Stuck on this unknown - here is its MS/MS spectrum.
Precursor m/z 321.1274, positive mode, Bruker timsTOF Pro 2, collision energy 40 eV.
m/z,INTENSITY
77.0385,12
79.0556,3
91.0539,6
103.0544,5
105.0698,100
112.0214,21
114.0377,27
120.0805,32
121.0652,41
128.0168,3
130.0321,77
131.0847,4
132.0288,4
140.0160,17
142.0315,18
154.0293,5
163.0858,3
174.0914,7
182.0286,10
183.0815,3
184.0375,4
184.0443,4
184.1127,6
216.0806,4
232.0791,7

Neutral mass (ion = [M+H]+): 321.1274 - 1.0073 = 320.1201 Da.
Entry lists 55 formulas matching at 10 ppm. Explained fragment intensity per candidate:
C16H20N2O3S +2.1 ppm, 98%
C11H21ClN6OS +4.7 ppm, 95%
C10H21N6O2PS +5.3 ppm, 98%
Fragment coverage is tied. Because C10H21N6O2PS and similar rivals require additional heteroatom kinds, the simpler C16H20N2O3S is chosen (+2.1 ppm; RDBE 8).
Reading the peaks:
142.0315 C6H8NOS+, loss of C10H13NO2
130.0321 C5H8NOS+, loss of C11H13NO2
121.0652 C8H9O+, loss of C8H12N2O2S
120.0805 C8H10N+, loss of C8H11NO3S
114.0377 C5H8NS+, loss of C11H13NO3
112.0214 C5H6NS+, loss of C11H15NO3
105.0698 C8H9+, loss of C8H12N2O3S
Putative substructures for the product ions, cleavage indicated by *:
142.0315 *Cn1c(C)c(C)sc1=O
130.0321 *n1c(C)c(C)sc1=O
121.0652 *Cc1cccc(CO)c1
120.0805 *Cc1cccc(CN*)c1
Hit: 3-(4,5-dimethyl-2-oxo-2,3-dihydro-1,3-thiazol-3-yl)-N-{[3-(hydroxymethyl)phenyl]methyl}propanamide, C16H20N2O3S, C(NC(=O)CCn1c(C)c(C)sc1=O)c1cccc(CO)c1
